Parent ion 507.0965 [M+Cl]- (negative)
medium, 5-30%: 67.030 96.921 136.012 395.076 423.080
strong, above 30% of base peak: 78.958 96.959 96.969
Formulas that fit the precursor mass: C22H16F4N6O2 (0.0 ppm), C17H28ClF2N4O3PS (-1.1 ppm), C23H27ClF2O4S (-3.3 ppm), C17H25N6O6PS (-4.9 ppm); 201 CHNOPSFCl formulas within 5 ppm
Assigned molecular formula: C22H16F4N6O2
Which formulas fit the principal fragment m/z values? 136.012 C3HF3N3-
What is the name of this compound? Fluzoparib
Output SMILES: O=C(c1cc(Cc2n[nH]c(=O)c3ccccc23)ccc1F)N1CCn2nc(C(F)(F)F)nc2C1
Instrument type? Orbitrap ID-X
Which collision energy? NCE 60%
